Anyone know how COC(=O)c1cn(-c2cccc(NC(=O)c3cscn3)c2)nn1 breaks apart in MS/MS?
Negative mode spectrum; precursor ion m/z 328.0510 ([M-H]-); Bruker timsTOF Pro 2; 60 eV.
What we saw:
strong (>30%): 83.9914 [C3H2NS-] 145.0401 146.0482 156.0325 157.0397 172.0281
medium (5-30%): 65.9992 98.0252 129.0458 [C8H5N2-] 130.0525 144.0318 173.0345 [C9H5N2O2-] 174.0430 185.0355 [C10H5N2O2-] 194.0358 213.0128
